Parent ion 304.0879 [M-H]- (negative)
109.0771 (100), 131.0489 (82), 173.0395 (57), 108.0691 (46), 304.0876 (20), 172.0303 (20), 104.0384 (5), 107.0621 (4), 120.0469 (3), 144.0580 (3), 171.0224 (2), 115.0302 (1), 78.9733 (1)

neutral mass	305.0946
candidate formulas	C13H12F5N3 (+0.1 ppm), C13H15N5O2S (+1.7 ppm), C11H22Cl2FNO3 (-3.0 ppm); 48 CHNOPSFCl formulas within 10 ppm
formula	C13H15N5O2S
fragments	173.0395 C6H9N2O2S-; 109.0771 C6H9N2-; 108.0691 C6H8N2-; 107.0621 C6H7N2-
smiles	n1(C)nc(C)c(S(=O)(=O)Nc2cccc3[nH]ncc23)c1C
name	N-(1H-indazol-4-yl)-1,3,5-trimethyl-1H-pyrazole-4-sulfonamide
instrument	Bruker timsTOF Pro 2
collision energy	40 eV
ccs	168.9
